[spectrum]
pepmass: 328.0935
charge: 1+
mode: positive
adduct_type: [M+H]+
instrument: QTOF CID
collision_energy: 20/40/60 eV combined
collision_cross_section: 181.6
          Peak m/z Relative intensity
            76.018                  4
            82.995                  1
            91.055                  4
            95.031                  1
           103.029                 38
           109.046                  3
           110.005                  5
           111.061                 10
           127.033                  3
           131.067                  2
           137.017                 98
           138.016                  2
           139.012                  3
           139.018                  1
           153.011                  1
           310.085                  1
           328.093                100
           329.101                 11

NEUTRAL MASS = 327.0853
PRECURSOR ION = C14H16F2N3O2S+
FORMULA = C14H15F2N3O2S
RDBE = 8
GROUPS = amide, alcohol, pyridine, thiazole
SMILES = O=C(NCC1(O)CCC(F)(F)CC1)c1nc2cccnc2s1
